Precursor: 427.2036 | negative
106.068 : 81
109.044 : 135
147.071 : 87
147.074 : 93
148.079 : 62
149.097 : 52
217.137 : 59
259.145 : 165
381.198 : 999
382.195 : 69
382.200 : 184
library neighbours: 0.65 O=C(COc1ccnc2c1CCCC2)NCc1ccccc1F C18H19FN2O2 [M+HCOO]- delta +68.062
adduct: [M+HCOO]-
neutral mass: 382.2057
candidate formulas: C23H27FN2O2 (-0.7 ppm), C13H31ClN8OS (+6.3 ppm), C18H33ClF2N2S (+8.6 ppm); 52 CHNOPSFCl formulas within 10 ppm
formula: C23H27FN2O2
neutral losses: CH2O2 (formic acid from the adduct) to 381.198
smiles: CC(=O)Nc1ccc(CC(=O)N(CCc2ccc(F)cc2)C2CCCC2)cc1
instrument: Bruker timsTOF Pro 2
collision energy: 40 eV
ccs: 207.0
